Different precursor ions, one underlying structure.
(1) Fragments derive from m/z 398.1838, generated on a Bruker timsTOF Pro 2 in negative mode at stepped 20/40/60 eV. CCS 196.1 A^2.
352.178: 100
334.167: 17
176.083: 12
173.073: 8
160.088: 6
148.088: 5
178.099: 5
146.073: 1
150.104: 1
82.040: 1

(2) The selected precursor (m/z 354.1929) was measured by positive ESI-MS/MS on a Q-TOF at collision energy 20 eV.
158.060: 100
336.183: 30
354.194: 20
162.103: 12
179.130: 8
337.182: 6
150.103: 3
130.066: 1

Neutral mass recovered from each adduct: 353.1856 from 398.1838 as [M+HCOO]-, 353.1856 from 354.1929 as [M+H]+.
- Neutral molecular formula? C19H23N5O2
- Annotated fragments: from the [M+HCOO]- precursor, 352.178 C19H22N5O2-; 334.167 C19H20N5O-; 176.083 C9H10N3O-; 173.073 C10H9N2O-; 160.088 C9H10N3-
- Structural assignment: Cc1nnc(C2CC(O)C(CNC(=O)c3ccc4ccn(C)c4c3)C2)[nH]1
